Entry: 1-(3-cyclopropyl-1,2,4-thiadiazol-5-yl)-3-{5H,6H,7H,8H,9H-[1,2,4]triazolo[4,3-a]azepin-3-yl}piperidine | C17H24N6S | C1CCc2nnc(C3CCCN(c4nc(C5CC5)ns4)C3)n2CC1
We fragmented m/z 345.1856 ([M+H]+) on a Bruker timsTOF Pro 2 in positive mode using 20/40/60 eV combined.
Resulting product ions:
148.0873;13 [C8H10N3+] / 149.0944;7 [C8H11N3+] / 164.1177;12 [C9H14N3+] / 190.1343;10 [C11H16N3+] /
204.1501;40 [C12H18N3+] / 219.1609;25 [C12H19N4+] / 246.1718;8 / 345.1863;100 [C17H25N6S+]
